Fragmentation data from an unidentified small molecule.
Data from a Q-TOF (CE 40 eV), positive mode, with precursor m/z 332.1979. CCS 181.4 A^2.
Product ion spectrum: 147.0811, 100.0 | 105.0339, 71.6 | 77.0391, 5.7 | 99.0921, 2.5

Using [M+H]+, the arithmetic 332.1979 - 1.0073 gives 331.1906 Da for M.
Of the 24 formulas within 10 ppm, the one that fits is C18H25N3O3 (+3.1 ppm, RDBE 8).
How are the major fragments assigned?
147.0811 C10H11O+, loss of C8H15N3O2
105.0339 C7H5O+, loss of C11H21N3O2
77.0391 C6H5+, loss of C12H21N3O3; phenyl
Note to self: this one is CNC(=O)CN1CCN(C(=O)C2(c3ccccc3)CCCO2)CC1, C18H25N3O3.
